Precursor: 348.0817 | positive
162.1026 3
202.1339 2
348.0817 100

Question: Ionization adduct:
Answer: [M+H]+
Question: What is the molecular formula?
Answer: C15H18BrN5
Question: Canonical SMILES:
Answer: Brc1cnn(CC2CN(c3ncnc4c3CCCC4)C2)c1
Question: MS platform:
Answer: Orbitrap ID-X
Question: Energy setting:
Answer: NCE 20
